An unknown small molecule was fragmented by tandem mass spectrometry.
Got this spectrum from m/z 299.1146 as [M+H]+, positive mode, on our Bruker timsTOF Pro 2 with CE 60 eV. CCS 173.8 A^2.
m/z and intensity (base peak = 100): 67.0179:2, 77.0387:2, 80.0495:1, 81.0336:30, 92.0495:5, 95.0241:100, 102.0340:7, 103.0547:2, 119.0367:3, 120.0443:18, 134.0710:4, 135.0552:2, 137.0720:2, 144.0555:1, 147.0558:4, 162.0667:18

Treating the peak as [M+H]+ leaves a neutral of 299.1146 - 1.0073 = 298.1073 Da.
10 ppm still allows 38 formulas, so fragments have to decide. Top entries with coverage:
C12H15FN4O4 -1.4 ppm, 100%
C15H14N4O3 +2.5 ppm, 100%
C13H19N2O4P -3.1 ppm, 100%
C14H19ClN2O3 -3.7 ppm, 100%
Product-ion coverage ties C15H14N4O3 with C12H15FN4O4; formula assigned as C15H14N4O3 (+2.5 ppm, RDBE 11).
Annotated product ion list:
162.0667 C8H8N3O+, loss of C7H7NO2
120.0443 C7H6NO+, loss of C8H9N3O2
102.0340 C7H4N+, loss of C8H11N3O3
92.0495 C6H6N+, loss of C9H9N3O3
81.0336 C5H5O+, loss of C10H10N4O2
Cleavage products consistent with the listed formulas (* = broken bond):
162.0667 *Oc1ccccc1-c1nnc[nH]1
81.0336 *Cc1ccco1
With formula C15H14N4O3, the structure that explains the spectrum is O=C(COc1ccccc1-c1nnc[nH]1)NCc1ccco1.
